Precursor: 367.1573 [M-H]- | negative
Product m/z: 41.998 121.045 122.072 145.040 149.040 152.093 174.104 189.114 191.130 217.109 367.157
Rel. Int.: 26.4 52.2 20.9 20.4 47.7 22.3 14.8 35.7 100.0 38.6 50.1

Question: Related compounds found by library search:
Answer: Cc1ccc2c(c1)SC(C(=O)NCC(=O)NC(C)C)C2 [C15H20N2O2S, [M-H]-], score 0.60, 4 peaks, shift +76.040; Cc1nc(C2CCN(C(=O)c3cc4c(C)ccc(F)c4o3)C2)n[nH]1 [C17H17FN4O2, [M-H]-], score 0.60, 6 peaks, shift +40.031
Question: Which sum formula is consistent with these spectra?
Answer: C20H21FN4O2
Question: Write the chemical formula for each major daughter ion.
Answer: 217.109 C11H13N4O-; 191.130 C10H15N4-; 121.045 C8H6F-
Question: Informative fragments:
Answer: 41.998 = cyanate
Question: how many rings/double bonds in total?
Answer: 12
Question: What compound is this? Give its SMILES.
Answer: Cc1c(C(=O)N2CCCC(c3n[nH]c(C4CC4)n3)C2)oc2ccc(F)cc12
Question: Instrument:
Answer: Orbitrap ID-X
Question: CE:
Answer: NCE 45
